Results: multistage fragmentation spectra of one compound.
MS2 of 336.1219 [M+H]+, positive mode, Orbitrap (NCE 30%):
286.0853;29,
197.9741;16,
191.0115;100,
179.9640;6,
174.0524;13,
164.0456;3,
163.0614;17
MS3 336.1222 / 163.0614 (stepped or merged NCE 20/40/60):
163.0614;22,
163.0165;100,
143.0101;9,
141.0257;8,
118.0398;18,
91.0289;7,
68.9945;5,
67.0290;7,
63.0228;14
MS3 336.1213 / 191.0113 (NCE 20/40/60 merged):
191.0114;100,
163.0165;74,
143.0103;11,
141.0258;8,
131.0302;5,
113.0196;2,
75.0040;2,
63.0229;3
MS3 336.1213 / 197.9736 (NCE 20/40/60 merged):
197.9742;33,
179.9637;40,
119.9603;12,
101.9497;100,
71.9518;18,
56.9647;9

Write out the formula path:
C15H18F4NO3+, minus C7H15NO2 gives C8H3F4O+
{"formula": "C15H17F4NO3", "smiles": "COCC1(O)CCN(C(=O)c2cc(C(F)(F)F)ccc2F)CC1"}
